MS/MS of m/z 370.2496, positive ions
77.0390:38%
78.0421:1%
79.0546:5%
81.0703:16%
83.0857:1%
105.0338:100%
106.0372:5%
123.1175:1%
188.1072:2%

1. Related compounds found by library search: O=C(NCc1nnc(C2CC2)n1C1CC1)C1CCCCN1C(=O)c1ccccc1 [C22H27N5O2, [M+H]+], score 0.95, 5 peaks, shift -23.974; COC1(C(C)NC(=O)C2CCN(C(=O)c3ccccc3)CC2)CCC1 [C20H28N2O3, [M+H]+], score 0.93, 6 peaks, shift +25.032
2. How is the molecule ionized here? [M+H]+
3. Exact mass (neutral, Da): 369.2416
4. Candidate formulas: C22H31N3O2 (+1.9 ppm), C21H36ClNO2 (-3.1 ppm), C15H28FN9O (+6.1 ppm); 32 CHNOPSFCl formulas within 10 ppm
5. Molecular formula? C22H31N3O2
6. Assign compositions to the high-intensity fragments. 105.0338 C7H5O+; 81.0703 C6H9+; 79.0546 C6H7+; 77.0390 C6H5+
7. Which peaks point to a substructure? 105.0338 = benzoyl; 77.0390 = phenyl
8. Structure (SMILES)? O=C(NC1CCN(C(=O)c2ccccc2)CC1)NC1CC1C1CCCCC1
9. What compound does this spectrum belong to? 1-(1-benzoylpiperidin-4-yl)-3-[(1R,2S)-2-cyclohexylcyclopropyl]urea
10. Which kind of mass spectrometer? Bruker timsTOF Pro 2
11. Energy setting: 60 eV
12. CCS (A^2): 198.3
